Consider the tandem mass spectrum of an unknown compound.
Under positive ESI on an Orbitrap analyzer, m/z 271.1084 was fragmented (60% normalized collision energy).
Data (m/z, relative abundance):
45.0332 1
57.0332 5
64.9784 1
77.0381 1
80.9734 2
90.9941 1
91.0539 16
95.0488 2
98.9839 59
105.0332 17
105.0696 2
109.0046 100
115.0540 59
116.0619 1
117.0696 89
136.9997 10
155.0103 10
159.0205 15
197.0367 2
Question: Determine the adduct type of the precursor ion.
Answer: [M+H]+
Question: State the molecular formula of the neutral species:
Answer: C13H19O4P
Question: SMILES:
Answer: CCOP(=O)(OCC)C(C)C(=O)c1ccccc1
